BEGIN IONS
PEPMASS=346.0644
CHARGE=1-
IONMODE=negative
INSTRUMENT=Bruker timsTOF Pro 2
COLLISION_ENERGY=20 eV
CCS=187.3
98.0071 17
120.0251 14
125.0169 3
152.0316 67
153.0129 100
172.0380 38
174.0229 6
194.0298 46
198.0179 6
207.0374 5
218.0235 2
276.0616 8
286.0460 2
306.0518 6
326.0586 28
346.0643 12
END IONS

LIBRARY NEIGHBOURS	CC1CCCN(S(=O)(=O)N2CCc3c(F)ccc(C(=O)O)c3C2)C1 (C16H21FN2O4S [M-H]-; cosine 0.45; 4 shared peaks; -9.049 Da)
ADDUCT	[M-H]-
NEUTRAL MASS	347.0715
CANDIDATE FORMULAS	C14H13F4N3OS (+0.4 ppm), C10H21NO8S2 (+2.4 ppm), C9H20ClFN5O2PS (-9.0 ppm); 105 CHNOPSFCl formulas within 10 ppm
FORMULA	C14H13F4N3OS
FRAGMENTS	326.0586 C14H11F3N3OS-; 276.0616 C13H11FN3OS-; 194.0298 C9H4F2N2O-; 172.0380 C8H5F3N-; 153.0129 C6H5N2OS-; 152.0316 C8H4F2N-; 120.0251 C7H3FN-; 98.0071 C4H4NS-
RDBE	8
SMILES	Cc1csc(CNC(=O)NC(c2ccc(F)cc2)C(F)(F)F)n1
